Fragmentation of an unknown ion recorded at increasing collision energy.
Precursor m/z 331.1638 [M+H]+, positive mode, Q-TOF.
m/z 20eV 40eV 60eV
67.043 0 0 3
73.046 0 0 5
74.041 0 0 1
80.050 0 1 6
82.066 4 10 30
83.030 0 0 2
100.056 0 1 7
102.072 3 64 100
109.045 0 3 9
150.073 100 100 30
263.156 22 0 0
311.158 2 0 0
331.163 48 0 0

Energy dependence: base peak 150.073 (C6H10F2NO+) at low CE -> 102.072 (C5H9FN+) at high CE.
Major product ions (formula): 263.156 C15H20FN2O+; 150.073 C6H10F2NO+; 102.072 C5H9FN+; 82.066 C5H8N+
Deduce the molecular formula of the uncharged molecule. C16H21F3N2O2
2D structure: CCN(Cc1cccc(F)c1)C(=O)CN1CCC(OC(F)F)C1
